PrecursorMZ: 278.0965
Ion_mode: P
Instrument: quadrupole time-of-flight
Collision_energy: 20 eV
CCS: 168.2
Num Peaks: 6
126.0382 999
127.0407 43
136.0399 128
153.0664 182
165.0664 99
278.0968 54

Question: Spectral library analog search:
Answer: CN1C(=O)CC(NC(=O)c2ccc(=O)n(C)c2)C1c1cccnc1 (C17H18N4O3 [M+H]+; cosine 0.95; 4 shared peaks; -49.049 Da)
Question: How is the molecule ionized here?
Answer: [M+H]+
Question: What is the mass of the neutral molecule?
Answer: 277.0885
Question: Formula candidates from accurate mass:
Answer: C9H18ClF2NO4 (-0.1 ppm), C13H15N3O2S (+2.6 ppm), C12H20ClNO2S (-4.0 ppm), C8H15F4N3OS (+7.3 ppm); 31 CHNOPSFCl formulas within 10 ppm
Question: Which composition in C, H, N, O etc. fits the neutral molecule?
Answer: C13H15N3O2S
Question: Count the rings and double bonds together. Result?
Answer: 8
Question: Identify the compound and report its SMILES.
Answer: Cc1nc(C)c(CNC(=O)c2cncc(C)c2O)s1
Question: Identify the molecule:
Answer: N-[(2,4-dimethyl-1,3-thiazol-5-yl)methyl]-4-hydroxy-5-methylpyridine-3-carboxamide
